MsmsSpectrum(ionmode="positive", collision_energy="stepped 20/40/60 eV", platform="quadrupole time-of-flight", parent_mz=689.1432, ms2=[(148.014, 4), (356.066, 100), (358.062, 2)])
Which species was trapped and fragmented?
[2M+Na]+
How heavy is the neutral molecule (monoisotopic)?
333.0768
What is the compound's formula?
C17H16ClNO4
Degree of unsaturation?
10
Which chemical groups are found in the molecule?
amide; benzene ring; aryl chloride
Assigned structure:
O(CC(=O)N1CC(c2cccc(Cl)c2)C1)c1c(C)occc1=O
